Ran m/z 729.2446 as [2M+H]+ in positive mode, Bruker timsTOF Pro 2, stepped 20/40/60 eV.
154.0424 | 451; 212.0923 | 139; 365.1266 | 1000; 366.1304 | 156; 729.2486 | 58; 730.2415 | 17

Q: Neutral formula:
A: C18H21ClN2O4
Q: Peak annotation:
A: 365.1266 C18H22ClN2O4+, 212.0923 C10H14NO4+, 154.0424 C8H9ClN+
Q: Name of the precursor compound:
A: 1-[2-(3-chlorophenyl)-1-methyl-5-oxopyrrolidine-3-carbonyl]piperidine-3-carboxylic acid
Q: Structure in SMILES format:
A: CN1C(=O)CC(C(=O)N2CCCC(C(=O)O)C2)C1c1cccc(Cl)c1
